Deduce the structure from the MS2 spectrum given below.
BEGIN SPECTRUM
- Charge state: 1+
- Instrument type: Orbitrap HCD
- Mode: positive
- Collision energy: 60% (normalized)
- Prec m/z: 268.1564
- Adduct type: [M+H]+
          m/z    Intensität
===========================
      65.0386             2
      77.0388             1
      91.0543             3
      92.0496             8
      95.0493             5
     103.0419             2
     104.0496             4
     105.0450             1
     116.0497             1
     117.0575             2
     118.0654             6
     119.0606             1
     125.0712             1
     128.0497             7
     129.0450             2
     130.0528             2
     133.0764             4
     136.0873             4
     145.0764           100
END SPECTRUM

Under [M+H]+, neutral M equals 268.1564 - 1.0073 = 267.1491 Da.
6 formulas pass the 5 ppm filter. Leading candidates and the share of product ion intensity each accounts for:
C12H26FNS2 +0.2 ppm, 0%
C12H18FN5O -1.6 ppm, 94%
C15H17N5 +2.7 ppm, 96%
C14H22ClN3 -4.1 ppm, 24%
Parsimony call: C15H17N5 (+2.7 ppm, RDBE 10) beats C12H18FN5O, which covers the fragments equally but needs more heteroatom kinds.
Fragment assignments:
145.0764 C9H9N2+, loss of C6H9N3
136.0873 C7H10N3+, loss of C8H8N2
133.0764 C8H9N2+, loss of C7H9N3
128.0497 C9H6N+, loss of C6H12N4
92.0496 C6H6N+, loss of C9H12N4
Cleaved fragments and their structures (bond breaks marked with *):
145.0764 *Cc1nc2ccccc2n1C
136.0873 *CNc1nc(C)cc(C)n1
133.0764 *c1nc2ccccc2n1C
On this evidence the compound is 4,6-dimethyl-N-[(1-methyl-1H-1,3-benzodiazol-2-yl)methyl]pyrimidin-2-amine (C15H17N5), SMILES Cc1cc(C)nc(NCc2nc3ccccc3n2C)n1.
